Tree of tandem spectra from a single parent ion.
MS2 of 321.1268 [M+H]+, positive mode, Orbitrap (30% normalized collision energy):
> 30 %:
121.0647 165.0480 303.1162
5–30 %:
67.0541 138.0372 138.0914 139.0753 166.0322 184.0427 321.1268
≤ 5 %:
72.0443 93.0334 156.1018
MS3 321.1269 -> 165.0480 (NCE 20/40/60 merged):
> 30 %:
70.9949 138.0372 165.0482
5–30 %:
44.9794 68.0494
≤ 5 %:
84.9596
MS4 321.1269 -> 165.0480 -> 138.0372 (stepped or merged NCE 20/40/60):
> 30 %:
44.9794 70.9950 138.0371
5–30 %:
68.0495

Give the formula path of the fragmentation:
C16H21N2O3S+ -(C8H12O3)-> C8H9N2S+ -(CHN)-> C7H8NS+
1. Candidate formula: C16H20N2O3S
2. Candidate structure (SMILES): O=C(Cc1csc(C2CC2)n1)NC1C2CCC(C2)C1C(=O)O
